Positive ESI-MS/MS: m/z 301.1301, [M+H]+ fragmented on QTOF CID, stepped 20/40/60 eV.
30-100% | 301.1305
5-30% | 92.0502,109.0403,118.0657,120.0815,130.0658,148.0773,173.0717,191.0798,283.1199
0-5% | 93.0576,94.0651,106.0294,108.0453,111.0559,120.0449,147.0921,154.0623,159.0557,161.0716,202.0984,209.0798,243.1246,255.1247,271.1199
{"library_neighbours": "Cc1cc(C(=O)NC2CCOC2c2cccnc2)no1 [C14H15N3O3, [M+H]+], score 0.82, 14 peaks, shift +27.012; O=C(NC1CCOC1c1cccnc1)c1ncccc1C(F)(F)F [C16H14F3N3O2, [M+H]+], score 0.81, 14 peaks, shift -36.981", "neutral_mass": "300.1222", "candidate_formulas": "C15H16N4O3 (+1.9 ppm), C11H21FO8 (+2.6 ppm), C14H21ClN2O3 (-4.2 ppm), C9H18F2N4O5 (-5.7 ppm); 36 CHNOPSFCl formulas within 10 ppm", "formula": "C15H16N4O3", "fragments": "283.1199 C15H15N4O2+, 173.0717 C10H9N2O+, 148.0773 C9H10NO+, 130.0658 C9H8N+, 120.0815 C8H10N+, 118.0657 C8H8N+, 109.0403 C5H5N2O+, 92.0502 C6H6N+", "rdbe": "10", "smiles": "Cc1cc(C(=O)NC2CCOC2c2cccnc2)nc(O)n1"}
